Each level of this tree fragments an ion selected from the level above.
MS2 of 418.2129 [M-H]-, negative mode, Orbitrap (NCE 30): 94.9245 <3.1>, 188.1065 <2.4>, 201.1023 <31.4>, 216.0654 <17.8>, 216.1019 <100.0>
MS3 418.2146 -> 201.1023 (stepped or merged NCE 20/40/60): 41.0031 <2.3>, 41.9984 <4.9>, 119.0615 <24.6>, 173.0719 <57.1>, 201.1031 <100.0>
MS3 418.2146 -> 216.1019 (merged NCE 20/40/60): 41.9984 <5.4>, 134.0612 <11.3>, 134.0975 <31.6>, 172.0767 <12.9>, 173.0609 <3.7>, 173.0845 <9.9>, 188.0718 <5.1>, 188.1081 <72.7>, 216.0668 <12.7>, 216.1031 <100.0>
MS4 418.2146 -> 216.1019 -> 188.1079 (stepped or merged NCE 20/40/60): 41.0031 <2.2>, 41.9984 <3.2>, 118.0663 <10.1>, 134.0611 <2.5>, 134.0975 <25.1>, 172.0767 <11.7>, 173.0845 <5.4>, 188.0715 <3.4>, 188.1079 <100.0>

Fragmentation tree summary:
C25H28N3O3- -(C13H15NO2)-> C12H13N2O-
C25H28N3O3- -(C12H14N2O)-> C13H14NO2- -(CO)-> C12H14NO-
{"formula": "C25H29N3O3", "smiles": "c1ccc(NC(=O)C2CCC2)cc1N1CC(C(=O)Nc2ccc(C(C)C)cc2)CC1=O", "name": "1-(3-CYCLOBUTANEAMIDOPHENYL)-5-OXO-N-[4-(PROPAN-2-YL)PHENYL]PYRROLIDINE-3-CARBOXAMIDE"}
